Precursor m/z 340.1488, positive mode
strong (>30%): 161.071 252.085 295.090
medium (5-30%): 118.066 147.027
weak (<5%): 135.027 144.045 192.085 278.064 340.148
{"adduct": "[M+H]+", "neutral_mass": "339.1405", "formula": "C19H21N3OS", "neutral_losses": "C2H7N (dimethylamine or ethylamine) to 295.090", "groups": "amide, tertiary amine, aniline nitrogen, benzene ring, thiophene", "smiles": "NC(=O)c1ccc(CN(C)C)c(NCc2csc3ccccc23)c1", "instrument": "Bruker timsTOF Pro 2", "collision_energy": "20 eV", "ccs": "175.4"}
